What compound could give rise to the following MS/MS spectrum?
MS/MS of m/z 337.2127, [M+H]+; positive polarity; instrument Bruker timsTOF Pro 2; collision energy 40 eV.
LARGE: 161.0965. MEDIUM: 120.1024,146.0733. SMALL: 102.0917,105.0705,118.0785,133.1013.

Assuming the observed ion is [M+H]+, M is 337.2127 - 1.0073 = 336.2054 Da.
Candidates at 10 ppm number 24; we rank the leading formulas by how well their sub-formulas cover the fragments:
C18H28N2O4 +1.5 ppm, 100%
C14H24N8O2 +9.5 ppm, 100%
C16H25FN6O -5.8 ppm, 93%
Peak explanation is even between C18H28N2O4 and C14H24N8O2. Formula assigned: C18H28N2O4 (+1.5 ppm, RDBE 6).
Explaining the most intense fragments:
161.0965 C11H13O+, loss of C7H16N2O3
146.0733 C10H10O+, loss of C8H19N2O3
120.1024 C5H14NO2+, loss of C13H15NO2
102.0917 C5H12NO+, loss of C13H17NO3
What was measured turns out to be C(NC(=O)c1ccc(C(C)(C)C)cc1)C(=O)NCC(C)(CO)CO, i.e. C18H28N2O4.
